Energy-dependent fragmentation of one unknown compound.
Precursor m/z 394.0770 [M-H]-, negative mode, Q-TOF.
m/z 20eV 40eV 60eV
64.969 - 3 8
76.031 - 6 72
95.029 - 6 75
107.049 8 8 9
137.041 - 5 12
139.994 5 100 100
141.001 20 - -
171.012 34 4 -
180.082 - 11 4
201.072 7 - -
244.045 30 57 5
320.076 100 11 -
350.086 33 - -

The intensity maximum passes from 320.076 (C16H15FNO3S-) at low energy to 139.994 (C6H4O2S-) at high energy.
Question: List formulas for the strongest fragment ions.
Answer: 350.086 C17H17FNO4S-; 320.076 C16H15FNO3S-; 244.045 C10H11FNO3S-; 171.012 C7H7O3S-; 141.001 C6H5O2S-; 139.994 C6H4O2S-; 137.041 C8H6FO-; 95.029 C6H4F-
Question: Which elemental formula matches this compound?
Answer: C18H18FNO6S
Question: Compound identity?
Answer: 5-{[3-(3-fluorophenyl)morpholin-4-yl]sulfonyl}-2-methoxybenzoic acid
Question: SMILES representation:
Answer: COc1ccc(S(=O)(=O)N2CCOCC2c2cccc(F)c2)cc1C(=O)O
